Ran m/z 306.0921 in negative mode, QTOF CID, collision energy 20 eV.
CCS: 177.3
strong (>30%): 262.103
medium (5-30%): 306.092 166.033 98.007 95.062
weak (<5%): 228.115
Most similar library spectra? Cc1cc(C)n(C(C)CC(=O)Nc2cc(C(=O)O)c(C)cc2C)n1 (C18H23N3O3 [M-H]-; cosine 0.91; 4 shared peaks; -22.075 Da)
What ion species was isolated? [M-H]-
Formula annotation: C14H17N3O3S
What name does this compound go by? 5-[3-(3,5-dimethyl-1H-pyrazol-1-yl)butanamido]thiophene-3-carboxylic acid
Proposed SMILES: Cc1cc(C)n(C(C)CC(=O)Nc2cc(C(=O)O)cs2)n1
